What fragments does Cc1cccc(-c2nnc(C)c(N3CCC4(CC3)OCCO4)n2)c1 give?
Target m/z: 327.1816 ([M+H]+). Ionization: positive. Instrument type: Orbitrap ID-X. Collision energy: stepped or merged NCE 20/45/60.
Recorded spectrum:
327.1815 [999] (C18H23N4O2+) | 309.1715 [97] (C18H21N4O+) | 213.1136 [438] (C12H13N4+) | 176.1184 [110] | 156.0806 [41] | 135.0549 [42] | 135.0440 [326] | 125.0595 [124] (C7H9O2+) | 118.0650 [84] | 107.0602 [41] | 87.0439 [63] (C4H7O2+) | 70.0650 [251] (C4H8N+)
